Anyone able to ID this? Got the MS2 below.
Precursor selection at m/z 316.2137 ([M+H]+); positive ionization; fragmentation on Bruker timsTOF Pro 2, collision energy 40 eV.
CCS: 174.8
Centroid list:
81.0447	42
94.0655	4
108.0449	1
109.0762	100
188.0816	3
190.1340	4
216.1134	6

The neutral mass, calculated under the [M+H]+ assumption, is 316.2137 - 1.0073 = 315.2064 Da.
Considering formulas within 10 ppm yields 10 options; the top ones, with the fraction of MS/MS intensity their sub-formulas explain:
C17H25N5O +1.6 ppm, 100%
C14H26FN5O2 -2.0 ppm, 92%
C15H30N3O2P -3.6 ppm, 92%
C16H30ClN3O -4.2 ppm, 91%
C14H29N5OS -9.1 ppm, 92%
Best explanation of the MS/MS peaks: C17H25N5O (+1.6 ppm, RDBE 8).
So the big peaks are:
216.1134 C12H14N3O+, loss of C5H12N2
190.1340 C11H16N3+, loss of C6H10N2O
109.0762 C6H9N2+, loss of C11H17N3O
94.0655 C6H8N+, loss of C11H18N4O
81.0447 C4H5N2+, loss of C13H21N3O
Identified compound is 1-[(1-ethyl-1H-pyrazol-4-yl)methyl]-4-(1-methyl-1H-pyrrole-2-carbonyl)-1,4-diazepane; C17H25N5O; C(=O)(c1cccn1C)N1CCCN(Cc2cnn(CC)c2)CC1
